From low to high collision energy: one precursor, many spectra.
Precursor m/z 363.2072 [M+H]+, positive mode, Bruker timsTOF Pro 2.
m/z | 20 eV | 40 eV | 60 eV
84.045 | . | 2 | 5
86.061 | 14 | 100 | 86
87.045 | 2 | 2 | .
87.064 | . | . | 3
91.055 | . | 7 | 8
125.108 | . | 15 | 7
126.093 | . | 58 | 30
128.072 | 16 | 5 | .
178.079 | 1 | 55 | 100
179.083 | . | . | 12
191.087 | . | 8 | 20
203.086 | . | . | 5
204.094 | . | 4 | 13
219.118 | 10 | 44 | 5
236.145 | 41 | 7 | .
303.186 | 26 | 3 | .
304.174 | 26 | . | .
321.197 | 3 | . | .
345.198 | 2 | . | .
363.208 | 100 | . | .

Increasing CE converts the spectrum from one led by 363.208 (C23H27N2O2+) to one led by 178.079 (C14H10+).
Question: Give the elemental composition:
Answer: C23H26N2O2
Question: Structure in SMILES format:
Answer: CC(=O)NCCCC(=O)NCC1CC2c3ccccc3C1c1ccccc12
